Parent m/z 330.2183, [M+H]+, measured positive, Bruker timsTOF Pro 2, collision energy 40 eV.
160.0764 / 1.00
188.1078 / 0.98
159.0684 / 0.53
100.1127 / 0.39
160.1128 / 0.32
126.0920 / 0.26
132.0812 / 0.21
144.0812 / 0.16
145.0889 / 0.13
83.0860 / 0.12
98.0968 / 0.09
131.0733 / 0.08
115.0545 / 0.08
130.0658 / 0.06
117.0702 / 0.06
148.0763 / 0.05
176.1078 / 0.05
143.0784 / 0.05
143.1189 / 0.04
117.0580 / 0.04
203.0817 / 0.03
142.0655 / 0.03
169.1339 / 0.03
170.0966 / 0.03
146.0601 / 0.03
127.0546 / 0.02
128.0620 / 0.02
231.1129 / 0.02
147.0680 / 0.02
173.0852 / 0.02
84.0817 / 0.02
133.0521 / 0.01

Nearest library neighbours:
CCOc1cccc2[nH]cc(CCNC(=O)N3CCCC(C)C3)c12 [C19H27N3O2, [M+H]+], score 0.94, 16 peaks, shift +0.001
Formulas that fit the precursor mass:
C16H28FN3O3 (-1.4 ppm), C19H27N3O2 (+2.1 ppm), C14H28ClN7 (+4.7 ppm), C14H25F2N7 (-8.9 ppm); 19 CHNOPSFCl formulas within 10 ppm
Based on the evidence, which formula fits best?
C19H27N3O2
Which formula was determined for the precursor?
C19H28N3O2+
Product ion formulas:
188.1078 C12H14NO+, 160.1128 C11H14N+, 160.0764 C10H10NO+, 159.0684 C10H9NO+, 100.1127 C6H14N+
Identity:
N-[2-(4-ethoxy-1H-indol-3-yl)ethyl]-3-ethylpyrrolidine-1-carboxamide
Report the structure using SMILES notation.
CCOc1cccc2[nH]cc(CCNC(=O)N3CCC(CC)C3)c12
